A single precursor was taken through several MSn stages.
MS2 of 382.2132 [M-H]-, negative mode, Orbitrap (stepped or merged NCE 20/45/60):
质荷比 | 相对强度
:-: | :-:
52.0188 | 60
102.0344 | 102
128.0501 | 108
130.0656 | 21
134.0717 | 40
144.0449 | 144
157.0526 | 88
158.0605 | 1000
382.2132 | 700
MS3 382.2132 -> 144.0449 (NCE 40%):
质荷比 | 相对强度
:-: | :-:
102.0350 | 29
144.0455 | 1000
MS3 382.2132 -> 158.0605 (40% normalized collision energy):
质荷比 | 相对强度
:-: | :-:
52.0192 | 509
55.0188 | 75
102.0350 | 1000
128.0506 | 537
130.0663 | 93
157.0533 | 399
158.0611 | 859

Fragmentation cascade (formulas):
C22H28N3O3- -(C13H22N2O2)-> C9H6NO-
C22H28N3O3- -(C12H20N2O2)-> C10H8NO-
Question: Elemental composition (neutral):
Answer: C22H29N3O3
Question: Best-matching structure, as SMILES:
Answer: O=C(Cn1ccc(=O)c2ccccc21)NCC1(N2CCOCC2)CCCCC1
